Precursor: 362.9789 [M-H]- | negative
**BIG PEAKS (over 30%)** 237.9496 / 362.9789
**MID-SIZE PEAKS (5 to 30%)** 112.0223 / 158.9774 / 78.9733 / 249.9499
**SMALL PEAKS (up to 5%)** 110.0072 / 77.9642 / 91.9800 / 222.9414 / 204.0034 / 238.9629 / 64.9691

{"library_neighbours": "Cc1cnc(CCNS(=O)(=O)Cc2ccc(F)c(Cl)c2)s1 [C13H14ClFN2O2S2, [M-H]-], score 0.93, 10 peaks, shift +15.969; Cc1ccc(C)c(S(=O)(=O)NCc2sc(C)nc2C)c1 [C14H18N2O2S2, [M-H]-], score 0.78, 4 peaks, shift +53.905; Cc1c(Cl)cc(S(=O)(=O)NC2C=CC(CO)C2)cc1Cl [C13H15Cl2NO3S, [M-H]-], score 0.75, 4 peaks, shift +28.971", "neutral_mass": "363.9874", "formula": "C13H14Cl2N2O2S2", "fragments": "237.9496 C7H6Cl2NO2S-, 158.9774 C7H5Cl2-, 112.0223 C5H6NS-", "groups": "sulfonamide, benzene ring, thiazole, aryl chloride", "smiles": "Cc1cnc(CCNS(=O)(=O)Cc2cc(Cl)cc(Cl)c2)s1", "instrument": "Bruker timsTOF Pro 2", "collision_energy": "20/40/60 eV combined", "ccs": "190.0"}
